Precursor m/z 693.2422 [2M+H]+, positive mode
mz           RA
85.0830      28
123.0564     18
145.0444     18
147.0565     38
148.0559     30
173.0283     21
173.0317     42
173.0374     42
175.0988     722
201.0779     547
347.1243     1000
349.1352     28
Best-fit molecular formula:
C18H14N6O2
State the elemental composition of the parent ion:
C36H29N12O4+
Molecular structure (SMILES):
Cn1cnnc1-c1cccc(NC(=O)c2n[nH]c(=O)c3ccccc23)c1
MS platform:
Bruker timsTOF Pro 2
CE:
60 eV
CCS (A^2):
253.9
